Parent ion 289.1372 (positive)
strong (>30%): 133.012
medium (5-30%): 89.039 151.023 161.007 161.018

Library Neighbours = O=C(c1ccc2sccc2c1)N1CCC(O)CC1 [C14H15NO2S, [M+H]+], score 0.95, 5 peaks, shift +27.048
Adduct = [M+H]+
Neutral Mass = 288.1296
Candidate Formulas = C16H20N2OS (+1.0 ppm), C13H21FN2O2S (-3.0 ppm), C21H17F (-5.2 ppm); 28 CHNOPSFCl formulas within 10 ppm
Formula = C16H20N2OS
Smiles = CC(N)C1CCCN(C(=O)c2ccc3sccc3c2)C1
Name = 1-[1-(1-benzothiophene-5-carbonyl)piperidin-3-yl]ethan-1-amine
Instrument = Bruker timsTOF Pro 2
Collision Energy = 60 eV
Ccs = 170.9
